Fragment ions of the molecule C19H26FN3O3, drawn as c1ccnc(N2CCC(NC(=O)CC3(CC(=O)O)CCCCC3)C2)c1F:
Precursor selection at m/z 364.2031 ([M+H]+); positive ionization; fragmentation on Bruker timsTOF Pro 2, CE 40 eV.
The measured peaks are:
strong (>30%): 165.083 [C9H10FN2+]
medium (5-30%): 81.070 [C6H9+] 95.086 [C7H11+] 119.086 [C9H11+] 123.081 [C8H11O+] 125.051 [C6H6FN2+] 137.096 [C9H13O+] 141.092 [C8H13O2+] 146.097 [C10H12N+] 174.091 [C11H12NO+] 182.109 [C9H13FN3+] 183.103 [C10H15O3+]
weak (<5%): 93.070 [C7H9+] 137.052 [C7H6FN2+] 150.059 [C8H7FN2+] 346.193 [C19H25FN3O2+]
Ion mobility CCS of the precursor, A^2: 183.5
